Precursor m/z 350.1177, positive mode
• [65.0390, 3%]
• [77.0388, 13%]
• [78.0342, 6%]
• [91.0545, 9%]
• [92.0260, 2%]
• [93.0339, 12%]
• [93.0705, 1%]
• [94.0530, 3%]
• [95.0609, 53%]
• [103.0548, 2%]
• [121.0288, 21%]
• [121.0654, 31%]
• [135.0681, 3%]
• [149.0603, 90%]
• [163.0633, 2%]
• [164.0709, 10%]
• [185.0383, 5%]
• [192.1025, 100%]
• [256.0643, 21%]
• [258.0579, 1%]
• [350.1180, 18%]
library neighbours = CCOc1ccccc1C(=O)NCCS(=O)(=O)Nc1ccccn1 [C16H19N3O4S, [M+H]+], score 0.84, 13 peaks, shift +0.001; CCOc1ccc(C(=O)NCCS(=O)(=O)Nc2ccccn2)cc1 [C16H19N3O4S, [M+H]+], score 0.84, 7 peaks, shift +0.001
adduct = [M+H]+
neutral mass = 349.1096
formula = C16H19N3O4S
diagnostic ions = 77.0388 = phenyl
smiles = CCOc1cccc(C(=O)NCCS(=O)(=O)Nc2ccccn2)c1
instrument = Bruker timsTOF Pro 2
collision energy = stepped 20/40/60 eV
ccs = 184.8
